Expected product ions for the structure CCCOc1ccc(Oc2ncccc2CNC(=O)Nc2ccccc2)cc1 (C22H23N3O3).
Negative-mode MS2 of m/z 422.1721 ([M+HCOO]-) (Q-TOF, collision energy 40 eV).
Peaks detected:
major, >30%	92.0504 [C6H6N-]
moderate, 5-30%	108.0213; 185.0477
minor, <5%	240.0534; 257.1294 [C15H17N2O2-]; 283.1083 [C16H15N2O3-]
CCS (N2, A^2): 212.8
